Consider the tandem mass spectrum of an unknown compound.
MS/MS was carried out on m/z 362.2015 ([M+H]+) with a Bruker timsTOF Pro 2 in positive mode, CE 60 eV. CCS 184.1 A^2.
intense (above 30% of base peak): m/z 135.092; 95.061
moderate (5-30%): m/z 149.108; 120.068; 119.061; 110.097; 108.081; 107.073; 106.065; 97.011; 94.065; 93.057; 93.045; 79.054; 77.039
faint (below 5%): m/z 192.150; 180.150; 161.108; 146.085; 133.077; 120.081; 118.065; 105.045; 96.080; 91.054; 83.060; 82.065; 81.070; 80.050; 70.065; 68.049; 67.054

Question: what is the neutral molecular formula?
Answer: C18H27N5OS
Question: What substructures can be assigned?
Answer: tertiary amine, urea, piperidine, thiophene, pyrazole
Question: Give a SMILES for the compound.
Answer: CN(CC1CCCN(C)C1c1cnn(C)c1)C(=O)NCc1ccsc1
Question: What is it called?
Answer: 1-methyl-1-{[(2R,3S)-1-methyl-2-(1-methyl-1H-pyrazol-4-yl)piperidin-3-yl]methyl}-3-[(thiophen-3-yl)methyl]urea
